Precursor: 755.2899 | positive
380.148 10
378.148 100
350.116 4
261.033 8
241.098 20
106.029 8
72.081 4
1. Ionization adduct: [2M+H]+
2. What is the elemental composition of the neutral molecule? C18H23N3O4S
3. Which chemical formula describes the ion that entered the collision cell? C36H47N6O8S2+
4. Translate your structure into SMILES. CCOc1ccc(NC(=O)c2cccnc2)cc1S(=O)(=O)N(CC)CC
5. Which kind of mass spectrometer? Bruker timsTOF Pro 2
6. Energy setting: stepped 20/40/60 eV
7. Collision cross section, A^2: 272.4
